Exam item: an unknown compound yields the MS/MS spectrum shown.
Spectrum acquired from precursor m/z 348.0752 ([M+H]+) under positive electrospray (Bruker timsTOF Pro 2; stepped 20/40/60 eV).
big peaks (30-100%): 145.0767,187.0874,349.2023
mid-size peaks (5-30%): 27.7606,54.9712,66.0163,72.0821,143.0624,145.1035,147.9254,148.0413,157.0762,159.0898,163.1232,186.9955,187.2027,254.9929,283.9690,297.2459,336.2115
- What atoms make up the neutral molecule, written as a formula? C16H14ClN3O4
- Identify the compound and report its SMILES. NC(=O)COc1cccc(C(=O)Nc2ccc(Cl)c(C(N)=O)c2)c1
